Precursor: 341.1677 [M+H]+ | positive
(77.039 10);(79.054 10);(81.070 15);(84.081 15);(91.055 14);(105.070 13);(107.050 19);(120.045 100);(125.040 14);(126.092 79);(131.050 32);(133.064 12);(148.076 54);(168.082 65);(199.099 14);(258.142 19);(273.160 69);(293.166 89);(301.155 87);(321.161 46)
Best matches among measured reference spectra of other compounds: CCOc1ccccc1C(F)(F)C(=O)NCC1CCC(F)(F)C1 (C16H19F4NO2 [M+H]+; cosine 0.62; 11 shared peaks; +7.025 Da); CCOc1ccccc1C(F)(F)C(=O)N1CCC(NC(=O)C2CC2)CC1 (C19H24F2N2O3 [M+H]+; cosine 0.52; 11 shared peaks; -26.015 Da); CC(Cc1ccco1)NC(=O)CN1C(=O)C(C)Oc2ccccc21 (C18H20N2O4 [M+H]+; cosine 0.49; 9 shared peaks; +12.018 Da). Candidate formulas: C17H22F2N2O3 (+1.7 ppm), C11H24N4O8 (+3.0 ppm), C15H19F3N6 (-5.6 ppm), C10H19F3N8O2 (+6.2 ppm), C13H18F2N8O (+9.6 ppm); 45 CHNOPSFCl formulas within 10 ppm. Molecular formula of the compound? C17H22F2N2O3. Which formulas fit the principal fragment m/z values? 301.155 C17H21N2O3+, 293.166 C16H22FN2O2+, 273.160 C16H21N2O2+, 168.082 C9H11FNO+, 126.092 C7H12NO+. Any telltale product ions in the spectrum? 84.081 = tetrahydropyridinium (piperidine type). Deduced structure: CCOc1ccccc1C(F)(F)C(=O)N1CCCC(CC(N)=O)C1. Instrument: Bruker timsTOF Pro 2. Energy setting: 20/40/60 eV combined. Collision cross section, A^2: 170.9.
